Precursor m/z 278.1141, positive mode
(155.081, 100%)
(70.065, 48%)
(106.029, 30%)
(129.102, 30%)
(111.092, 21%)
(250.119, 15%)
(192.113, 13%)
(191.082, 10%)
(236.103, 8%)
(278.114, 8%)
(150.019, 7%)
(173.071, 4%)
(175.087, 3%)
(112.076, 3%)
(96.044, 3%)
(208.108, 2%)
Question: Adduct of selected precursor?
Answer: [M+H]+
Question: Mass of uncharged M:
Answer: 277.1063
Question: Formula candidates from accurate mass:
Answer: C13H15N3O4 (+2.0 ppm), C10H19ClF3NO2 (+4.3 ppm), C9H19F3NO3P (+4.9 ppm); 11 CHNOPSFCl formulas within 5 ppm
Question: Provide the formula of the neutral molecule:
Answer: C13H15N3O4
Question: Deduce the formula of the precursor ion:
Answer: C13H16N3O4+
Question: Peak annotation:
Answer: 155.081 C7H11N2O2+, 106.029 C6H4NO+, 70.065 C4H8N+
Question: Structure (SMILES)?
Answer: CC(=O)NC1CCN(C(=O)c2ccc(C(=O)O)nc2)C1
Question: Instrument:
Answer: Orbitrap ID-X
Question: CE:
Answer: NCE 30%
